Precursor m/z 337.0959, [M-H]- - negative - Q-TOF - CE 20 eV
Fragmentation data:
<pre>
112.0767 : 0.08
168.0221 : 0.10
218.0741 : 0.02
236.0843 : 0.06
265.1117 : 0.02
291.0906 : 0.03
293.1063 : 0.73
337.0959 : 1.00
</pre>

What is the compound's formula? C16H19ClN2O4
What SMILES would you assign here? CNC(=O)C1CCC(C(=O)O)N(C(=O)c2cccc(Cl)c2C)C1
Proposed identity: (2S,5S)-1-(3-chloro-2-methylbenzoyl)-5-(methylcarbamoyl)piperidine-2-carboxylic acid
